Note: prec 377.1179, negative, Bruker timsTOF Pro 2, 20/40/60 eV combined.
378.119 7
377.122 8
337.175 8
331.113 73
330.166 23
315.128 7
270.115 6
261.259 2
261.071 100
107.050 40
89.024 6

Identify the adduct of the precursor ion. [M+HCOO]-. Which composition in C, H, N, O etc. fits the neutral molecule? C17H20N2O3S. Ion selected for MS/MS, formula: C18H21N2O5S-. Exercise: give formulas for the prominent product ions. 331.113 C17H19N2O3S-, 261.071 C13H13N2O2S-, 107.050 C7H7O-. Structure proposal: Cc1ccc(OCc2nc(CC(=O)NC3CC(O)C3)cs2)cc1.
